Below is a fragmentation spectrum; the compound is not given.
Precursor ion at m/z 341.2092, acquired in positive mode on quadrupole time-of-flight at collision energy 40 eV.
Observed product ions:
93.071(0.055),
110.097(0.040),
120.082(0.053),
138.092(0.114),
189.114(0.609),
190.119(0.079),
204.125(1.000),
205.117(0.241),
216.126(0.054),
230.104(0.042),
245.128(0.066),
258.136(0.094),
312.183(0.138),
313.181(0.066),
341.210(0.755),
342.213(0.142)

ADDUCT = [M+H]+
FORMULA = C18H24N6O
GROUPS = secondary amine; aniline nitrogen; piperidine; pyrimidine
SMILES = Nc1nc(C2CCCC2)ncc1-c1noc(C2CC23CCNCC3)n1
